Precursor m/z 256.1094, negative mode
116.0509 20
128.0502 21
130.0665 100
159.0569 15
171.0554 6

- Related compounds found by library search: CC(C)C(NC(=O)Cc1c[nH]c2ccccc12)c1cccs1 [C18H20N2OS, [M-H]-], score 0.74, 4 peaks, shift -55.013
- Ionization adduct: [M-H]-
- Proposed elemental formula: C14H15N3O2
- Write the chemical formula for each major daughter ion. 171.0554 C10H7N2O-, 159.0569 C9H7N2O-, 130.0665 C9H8N-, 128.0502 C9H6N-, 116.0509 C8H6N-
- Resolved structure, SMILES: NC(=O)c1cn(CC(=O)NC2CC2)c2ccccc12
- So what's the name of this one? 1-[(cyclopropylcarbamoyl)methyl]-1H-indole-3-carboxamide
- Instrument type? Bruker timsTOF Pro 2
- CE: 40 eV
- CCS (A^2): 164.2
